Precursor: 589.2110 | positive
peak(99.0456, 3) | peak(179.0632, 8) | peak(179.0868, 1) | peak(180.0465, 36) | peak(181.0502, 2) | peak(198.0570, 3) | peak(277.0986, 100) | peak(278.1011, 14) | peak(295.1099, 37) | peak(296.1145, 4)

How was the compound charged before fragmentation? [2M+H]+. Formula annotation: C14H15FN2O4. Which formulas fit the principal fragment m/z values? 277.0986 C14H14FN2O3+; 99.0456 C5H7O2+. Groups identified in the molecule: carboxylic acid; amide; benzene ring; aryl fluoride. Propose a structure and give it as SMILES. CC(=O)Nc1cc(C(=O)NCC2(C(=O)O)CC2)ccc1F. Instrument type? Bruker timsTOF Pro 2. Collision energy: 40 eV. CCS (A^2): 226.3.
